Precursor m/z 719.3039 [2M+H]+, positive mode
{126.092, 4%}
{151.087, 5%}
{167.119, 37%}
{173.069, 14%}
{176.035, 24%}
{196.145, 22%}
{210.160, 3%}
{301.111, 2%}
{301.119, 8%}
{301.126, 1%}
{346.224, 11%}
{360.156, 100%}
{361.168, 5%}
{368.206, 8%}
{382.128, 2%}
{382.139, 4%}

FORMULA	C18H21N3O5
SMILES	CNC(=O)C12CCOCC1CN(C(=O)c1cccc3c1oc(=O)n3C)C2
INSTRUMENT	Bruker timsTOF Pro 2
COLLISION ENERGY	stepped 20/40/60 eV
CCS	261.5
